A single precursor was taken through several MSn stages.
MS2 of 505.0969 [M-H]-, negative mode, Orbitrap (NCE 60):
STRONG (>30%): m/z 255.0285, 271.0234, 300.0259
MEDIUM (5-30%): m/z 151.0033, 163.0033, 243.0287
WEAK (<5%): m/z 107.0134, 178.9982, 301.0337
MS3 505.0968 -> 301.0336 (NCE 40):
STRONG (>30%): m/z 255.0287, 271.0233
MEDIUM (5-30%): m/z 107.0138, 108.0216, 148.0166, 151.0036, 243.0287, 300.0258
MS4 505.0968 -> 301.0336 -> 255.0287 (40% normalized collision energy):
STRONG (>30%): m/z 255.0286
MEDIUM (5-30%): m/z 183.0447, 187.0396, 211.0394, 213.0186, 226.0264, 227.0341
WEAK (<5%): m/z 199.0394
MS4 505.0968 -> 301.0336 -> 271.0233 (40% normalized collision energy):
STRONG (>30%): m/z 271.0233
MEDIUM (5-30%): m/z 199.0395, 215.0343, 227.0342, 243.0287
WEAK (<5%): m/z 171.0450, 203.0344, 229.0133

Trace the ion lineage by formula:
C23H21O13- -(C8H12O6)-> C15H9O7- -(CH2O2)-> C14H7O5-
C23H21O13- -(C8H12O6)-> C15H9O7- -(CH2O)-> C14H7O6-
- Formula: C23H22O13
- Can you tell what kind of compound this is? Flavonoid glycosides
- Tentative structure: Oc1cc(O)c2c(=O)c(OC3OC(COC(C)=O)C(O)C(O)C3O)c(-c3ccc(O)c(O)c3)oc2c1
- Anyone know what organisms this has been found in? Morus alba, Consolida oliveriana and others
